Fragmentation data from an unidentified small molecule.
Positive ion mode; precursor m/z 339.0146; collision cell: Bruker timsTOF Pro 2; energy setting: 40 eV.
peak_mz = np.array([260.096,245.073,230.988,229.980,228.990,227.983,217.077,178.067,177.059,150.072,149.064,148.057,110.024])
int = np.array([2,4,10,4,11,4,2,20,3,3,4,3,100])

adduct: [M+H]+
fragments: 228.990 C9H9BrFN+, 227.983 C9H8BrFN+, 178.067 C10H9FNO+, 149.064 C9H8FN+, 110.024 C5H4NO2+
formula: C14H12BrFN2O2
smiles: Cc1cc(C(=O)N2CCCc3cc(Br)cc(F)c32)no1
